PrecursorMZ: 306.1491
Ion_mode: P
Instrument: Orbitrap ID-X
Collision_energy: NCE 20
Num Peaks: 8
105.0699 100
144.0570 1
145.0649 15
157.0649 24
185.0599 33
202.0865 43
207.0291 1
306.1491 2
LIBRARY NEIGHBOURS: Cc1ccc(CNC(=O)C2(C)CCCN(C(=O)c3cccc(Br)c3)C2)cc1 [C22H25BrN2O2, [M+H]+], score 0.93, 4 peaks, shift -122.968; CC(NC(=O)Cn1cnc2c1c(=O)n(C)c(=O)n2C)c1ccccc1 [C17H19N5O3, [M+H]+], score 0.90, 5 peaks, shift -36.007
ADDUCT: [M+H]+
FORMULA: C20H19NO2
FRAGMENTS: 202.0865 C12H12NO2+, 185.0599 C12H9O2+, 105.0699 C8H9+
SMILES: c1ccccc1C(C)NC(=O)COc1cccc2ccccc12
